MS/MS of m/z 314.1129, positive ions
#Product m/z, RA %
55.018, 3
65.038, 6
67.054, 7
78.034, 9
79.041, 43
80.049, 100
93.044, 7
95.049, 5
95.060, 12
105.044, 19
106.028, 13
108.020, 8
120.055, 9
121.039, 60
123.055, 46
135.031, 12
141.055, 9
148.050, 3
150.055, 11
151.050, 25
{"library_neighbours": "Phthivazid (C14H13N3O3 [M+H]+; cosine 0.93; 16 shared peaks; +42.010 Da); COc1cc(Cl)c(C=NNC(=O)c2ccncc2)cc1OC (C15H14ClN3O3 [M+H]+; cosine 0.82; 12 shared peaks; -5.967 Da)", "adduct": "[M+H]+", "candidate_formulas": "C12H19F3NO3P (+0.5 ppm), C8H16F5N3O4 (-1.5 ppm), C16H15N3O4 (-2.0 ppm), C9H21ClN5O3P (-4.6 ppm); 23 CHNOPSFCl formulas within 5 ppm", "formula": "C16H15N3O4", "fragments": "150.055 C8H8NO2+, 123.055 C6H7N2O+, 121.039 C6H5N2O+, 106.028 C6H4NO+, 105.044 C6H5N2+, 95.060 C5H7N2+, 80.049 C5H6N+, 79.041 C5H5N+", "smiles": "c1cc(OC(C)=O)c(OC)cc1C=NNC(=O)c1ccncc1", "instrument": "Orbitrap ID-X", "collision_energy": "NCE 60"}
